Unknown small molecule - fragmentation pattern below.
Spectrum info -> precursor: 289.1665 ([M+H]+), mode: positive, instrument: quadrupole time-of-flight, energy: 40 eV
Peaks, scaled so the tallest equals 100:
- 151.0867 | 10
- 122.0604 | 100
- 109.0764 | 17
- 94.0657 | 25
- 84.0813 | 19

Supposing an [M+H]+ ion, M works out to 289.1665 - 1.0073 = 288.1592 Da.
Only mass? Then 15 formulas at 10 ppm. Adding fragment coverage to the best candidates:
C8H20N10S -0.3 ppm, 100%
C15H20N4O2 +2.1 ppm, 100%
C10H21ClN8 +5.0 ppm, 100%
Equally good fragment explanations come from C15H20N4O2 and C8H20N10S. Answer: C15H20N4O2, with +2.1 ppm error and RDBE 8.
Here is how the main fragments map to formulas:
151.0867 C8H11N2O+, loss of C7H10N2O
122.0604 C7H8NO+, loss of C8H13N3O
109.0764 C6H9N2+, loss of C9H12N2O2
94.0657 C6H8N+, loss of C9H13N3O2
84.0813 C5H10N+, loss of C10H11N3O2
Substructure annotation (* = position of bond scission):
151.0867 *C1(c2noc(C)n2)CCCC1
122.0604 *Cc1nc(C)ccc1O
84.0813 *NC1(*)CCCC1
Our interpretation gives 6-methyl-2-({[1-(5-methyl-1,2,4-oxadiazol-3-yl)cyclopentyl]amino}methyl)pyridin-3-ol (C15H20N4O2): Cc1ccc(O)c(CNC2(c3noc(C)n3)CCCC2)n1
